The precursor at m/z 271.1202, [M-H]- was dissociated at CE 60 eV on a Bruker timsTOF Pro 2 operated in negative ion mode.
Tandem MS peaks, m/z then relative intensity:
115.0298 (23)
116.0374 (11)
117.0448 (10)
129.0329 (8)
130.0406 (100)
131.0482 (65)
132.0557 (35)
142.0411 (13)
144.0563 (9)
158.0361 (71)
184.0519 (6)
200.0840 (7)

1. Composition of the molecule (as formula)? C14H16N4O2
2. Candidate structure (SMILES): CC1(C(=O)Nc2cc3cc[nH]c3cn2)CCC(=O)NC1
